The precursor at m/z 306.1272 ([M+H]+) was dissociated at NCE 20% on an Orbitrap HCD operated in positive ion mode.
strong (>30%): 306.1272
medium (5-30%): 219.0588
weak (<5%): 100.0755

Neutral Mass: 305.1198
Precursor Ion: C15H20N3O2S+
Fragments: 219.0588 C11H11N2OS+, 100.0755 C5H10NO+
Formula: C15H19N3O2S
Rdbe: 8
Smiles: O=c1[nH]c(CN2CCOCC2)nc2sc3c(c12)CCCC3
